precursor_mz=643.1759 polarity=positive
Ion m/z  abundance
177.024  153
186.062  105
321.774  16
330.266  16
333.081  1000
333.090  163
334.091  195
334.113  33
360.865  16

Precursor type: [2M+Na]+. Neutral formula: C13H18N4OS2. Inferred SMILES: CCC(NC(=O)NCc1csc(C)n1)c1nc(C)cs1. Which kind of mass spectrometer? Bruker timsTOF Pro 2. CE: 40 eV. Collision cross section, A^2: 243.0.
